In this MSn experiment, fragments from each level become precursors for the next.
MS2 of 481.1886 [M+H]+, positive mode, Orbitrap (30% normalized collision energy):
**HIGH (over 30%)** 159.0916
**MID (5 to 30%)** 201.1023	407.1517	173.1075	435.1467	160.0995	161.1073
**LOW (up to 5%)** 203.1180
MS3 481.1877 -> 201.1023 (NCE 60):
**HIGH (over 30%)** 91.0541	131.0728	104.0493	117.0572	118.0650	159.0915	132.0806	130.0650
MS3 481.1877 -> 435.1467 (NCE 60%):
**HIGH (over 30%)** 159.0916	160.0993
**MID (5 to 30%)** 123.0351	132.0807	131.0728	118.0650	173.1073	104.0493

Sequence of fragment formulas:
C25H26FN4O5+ -(C13H13FN2O4)-> C12H13N2O+
C25H26FN4O5+ -(C2H6O)-> C23H20FN4O4+
Neutral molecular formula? C25H25FN4O5
Output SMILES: CCOC(=O)c1nn(-c2ccc(F)cc2)c(=O)cc1OCC(=O)N1CCN(c2ccccc2)CC1
